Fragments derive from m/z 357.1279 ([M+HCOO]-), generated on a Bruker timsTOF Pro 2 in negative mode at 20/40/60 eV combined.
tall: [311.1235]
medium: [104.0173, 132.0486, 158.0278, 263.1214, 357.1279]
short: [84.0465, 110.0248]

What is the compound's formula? C15H21FN2O2S
Give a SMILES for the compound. O=C(NCCCc1cccc(F)c1)NCC1(O)CCSC1
